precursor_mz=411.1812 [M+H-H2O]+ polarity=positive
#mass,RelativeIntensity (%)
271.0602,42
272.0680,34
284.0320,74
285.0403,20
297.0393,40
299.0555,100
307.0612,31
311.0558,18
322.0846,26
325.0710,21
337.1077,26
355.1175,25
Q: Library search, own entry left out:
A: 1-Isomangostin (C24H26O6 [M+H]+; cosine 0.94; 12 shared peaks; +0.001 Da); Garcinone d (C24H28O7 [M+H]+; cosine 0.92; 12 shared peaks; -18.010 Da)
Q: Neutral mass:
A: 428.1835
Q: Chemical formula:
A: C24H28O7
Q: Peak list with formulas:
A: 299.0555 C16H11O6+, 297.0393 C16H9O6+, 284.0320 C15H8O6+, 272.0680 C15H12O5+, 271.0602 C15H11O5+
Q: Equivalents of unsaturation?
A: 11
Q: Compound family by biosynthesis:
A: Shikimates and Phenylpropanoids / Xanthones / Plant xanthones
Q: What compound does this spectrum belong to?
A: Cratoxylone
Q: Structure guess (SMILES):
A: COc1c(O)cc2oc3cc(O)c(CCC(C)(C)O)c(O)c3c(=O)c2c1CC=C(C)C
Q: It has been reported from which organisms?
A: Garcinia dulcis, Garcinia cowa
Q: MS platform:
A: Orbitrap ID-X
Q: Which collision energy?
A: NCE 60%
